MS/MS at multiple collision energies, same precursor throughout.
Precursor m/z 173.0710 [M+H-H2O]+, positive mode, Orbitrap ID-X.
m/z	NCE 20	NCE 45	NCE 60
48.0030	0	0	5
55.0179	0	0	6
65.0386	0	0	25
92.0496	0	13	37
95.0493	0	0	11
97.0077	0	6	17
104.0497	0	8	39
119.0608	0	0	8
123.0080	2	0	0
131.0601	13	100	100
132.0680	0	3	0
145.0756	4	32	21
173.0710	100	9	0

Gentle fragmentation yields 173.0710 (C10H9N2O+) as the main ion, while stronger fragmentation makes 131.0601 (C8H7N2+) the main ion.
Fragments: 145.0756 C9H9N2+, 131.0601 C8H7N2+
Formula: C10H10N2O2
Smiles: O=C(O)CCc1nc2ccccc2[nH]1
Name: Procodazole
